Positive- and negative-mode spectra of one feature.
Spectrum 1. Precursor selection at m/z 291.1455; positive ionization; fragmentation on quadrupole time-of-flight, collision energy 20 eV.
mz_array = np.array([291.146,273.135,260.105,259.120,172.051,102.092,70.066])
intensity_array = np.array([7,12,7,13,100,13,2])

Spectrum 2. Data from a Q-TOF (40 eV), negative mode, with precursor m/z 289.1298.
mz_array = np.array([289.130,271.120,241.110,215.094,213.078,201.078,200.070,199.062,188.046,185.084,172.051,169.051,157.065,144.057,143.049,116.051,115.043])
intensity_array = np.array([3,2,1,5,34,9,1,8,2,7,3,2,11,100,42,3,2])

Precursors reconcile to 290.1382 from 291.1455 as [M+H]+, 290.1371 from 289.1298 as [M-H]-.
{"formula": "C14H18N4O3", "fragments": "from the [M+H]+ precursor, 273.135 C14H17N4O2+, 260.105 C13H14N3O3+, 259.120 C13H15N4O2+, 172.051 C9H6N3O+, 102.092 C5H12NO+", "smiles": "COCC(O)CN(C)C(=O)c1ccc(-c2ncn[nH]2)cc1"}
